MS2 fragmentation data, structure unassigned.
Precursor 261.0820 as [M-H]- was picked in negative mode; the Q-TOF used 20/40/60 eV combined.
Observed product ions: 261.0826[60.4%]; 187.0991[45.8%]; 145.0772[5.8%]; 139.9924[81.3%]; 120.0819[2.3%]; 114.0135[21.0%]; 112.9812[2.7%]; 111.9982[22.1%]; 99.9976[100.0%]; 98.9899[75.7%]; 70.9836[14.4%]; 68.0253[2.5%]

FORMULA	C12H14N4OS
SMILES	Cc1ccc(C)c(NC(=O)CSc2nnc[nH]2)c1
